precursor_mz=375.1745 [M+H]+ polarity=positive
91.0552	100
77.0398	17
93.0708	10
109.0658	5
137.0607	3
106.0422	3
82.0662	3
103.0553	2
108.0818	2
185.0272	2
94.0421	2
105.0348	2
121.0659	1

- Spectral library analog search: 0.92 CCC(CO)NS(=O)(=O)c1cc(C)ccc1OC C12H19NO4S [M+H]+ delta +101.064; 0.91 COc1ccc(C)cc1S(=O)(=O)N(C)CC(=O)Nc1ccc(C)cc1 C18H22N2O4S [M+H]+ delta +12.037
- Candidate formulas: C20H26N2O3S (+2.2 ppm), C15H24F2N6OS (-7.5 ppm), C17H27F5OS (-8.2 ppm), C13H31N2O6PS (+8.5 ppm), C14H31O9P (-8.9 ppm); 90 CHNOPSFCl formulas within 10 ppm
- Write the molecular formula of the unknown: C20H26N2O3S
- Annotated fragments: 109.0658 C7H9O+; 106.0422 C7H6O+; 93.0708 C7H9+; 91.0552 C7H7+; 77.0398 C6H5+
- What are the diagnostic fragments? 77.0398 = phenyl
- Structure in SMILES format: COc1ccc(C)cc1S(=O)(=O)N1CCC(Nc2cccc(C)c2)CC1
- MS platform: Bruker timsTOF Pro 2
- Energy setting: 60 eV
- Collision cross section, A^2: 189.5
